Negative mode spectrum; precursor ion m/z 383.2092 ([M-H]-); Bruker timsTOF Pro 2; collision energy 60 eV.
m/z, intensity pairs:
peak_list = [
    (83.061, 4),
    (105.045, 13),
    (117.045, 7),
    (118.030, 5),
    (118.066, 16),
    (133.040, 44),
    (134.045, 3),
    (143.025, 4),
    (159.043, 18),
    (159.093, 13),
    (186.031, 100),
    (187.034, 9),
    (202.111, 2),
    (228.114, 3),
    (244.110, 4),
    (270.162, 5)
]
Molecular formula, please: C21H28N4O3. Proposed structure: c1cc(NC(=O)C2CCCCN2C(=O)CCC)ccc1-c1nc(C(C)C)no1. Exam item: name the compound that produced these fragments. 1-butanoyl-N-{4-[3-(propan-2-yl)-1,2,4-oxadiazol-5-yl]phenyl}piperidine-2-carboxamide.
